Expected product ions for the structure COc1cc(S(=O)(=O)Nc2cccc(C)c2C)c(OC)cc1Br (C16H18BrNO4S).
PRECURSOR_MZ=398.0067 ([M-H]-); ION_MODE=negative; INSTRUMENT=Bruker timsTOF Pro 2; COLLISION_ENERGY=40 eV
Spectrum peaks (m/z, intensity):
398.005	0.42
303.997	1.00
285.986	0.24
224.071	0.23
214.935	0.53
200.917	0.09
198.940	0.33
78.918	0.86
Ion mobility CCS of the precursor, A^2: 180.7
